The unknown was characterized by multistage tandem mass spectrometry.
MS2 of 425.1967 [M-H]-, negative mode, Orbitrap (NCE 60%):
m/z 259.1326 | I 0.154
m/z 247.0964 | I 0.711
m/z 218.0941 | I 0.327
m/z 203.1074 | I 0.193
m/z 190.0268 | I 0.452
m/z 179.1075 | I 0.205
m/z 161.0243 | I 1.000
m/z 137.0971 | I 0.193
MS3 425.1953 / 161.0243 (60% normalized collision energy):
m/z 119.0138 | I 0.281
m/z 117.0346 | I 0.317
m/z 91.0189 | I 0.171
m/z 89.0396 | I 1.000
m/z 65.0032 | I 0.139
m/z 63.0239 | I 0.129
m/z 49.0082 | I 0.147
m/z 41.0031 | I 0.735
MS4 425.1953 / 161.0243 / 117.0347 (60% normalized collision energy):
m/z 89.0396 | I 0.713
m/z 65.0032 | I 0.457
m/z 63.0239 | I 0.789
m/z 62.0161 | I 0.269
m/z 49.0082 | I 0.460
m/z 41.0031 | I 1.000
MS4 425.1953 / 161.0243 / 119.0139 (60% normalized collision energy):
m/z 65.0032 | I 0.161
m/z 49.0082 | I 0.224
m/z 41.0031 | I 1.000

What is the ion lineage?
C25H29O6-, minus C16H24O3 gives C9H5O3-, minus CO2 gives C8H5O-
C25H29O6-, minus C16H24O3 gives C9H5O3-, minus C2H2O gives C7H3O2-
1. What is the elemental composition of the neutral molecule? C25H30O6
2. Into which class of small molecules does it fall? Isocoumarins and derivatives
3. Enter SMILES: CCCCCc1cc2cc(O)cc(Oc3c(O)cc(O)cc3CCCCC)c2c(=O)o1
